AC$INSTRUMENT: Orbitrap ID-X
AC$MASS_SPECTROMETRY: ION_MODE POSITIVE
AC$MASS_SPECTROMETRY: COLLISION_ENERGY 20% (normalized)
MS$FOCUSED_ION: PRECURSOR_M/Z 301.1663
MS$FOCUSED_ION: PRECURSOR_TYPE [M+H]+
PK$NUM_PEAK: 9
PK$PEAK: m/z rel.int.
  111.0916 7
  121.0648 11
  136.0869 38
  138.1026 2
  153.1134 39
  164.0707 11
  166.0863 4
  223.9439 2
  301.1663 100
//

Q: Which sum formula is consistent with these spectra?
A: C16H20N4O2
Q: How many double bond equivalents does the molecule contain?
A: 9
Q: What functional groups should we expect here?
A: amide, methoxy, benzene ring, pyrazole
Q: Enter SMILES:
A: c1cc(CC(=O)NN=Cc2cnn(CC)c2C)ccc1OC
